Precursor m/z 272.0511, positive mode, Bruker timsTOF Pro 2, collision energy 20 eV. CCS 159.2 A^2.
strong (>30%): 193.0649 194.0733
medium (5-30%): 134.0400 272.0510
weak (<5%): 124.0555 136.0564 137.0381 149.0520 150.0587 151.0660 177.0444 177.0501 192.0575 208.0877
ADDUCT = [M+H]+
PRECURSOR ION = C10H11FN3O3S+
FORMULA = C10H10FN3O3S
SMILES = Cc1ccc(F)cc1-c1nnc(NS(C)(=O)=O)o1
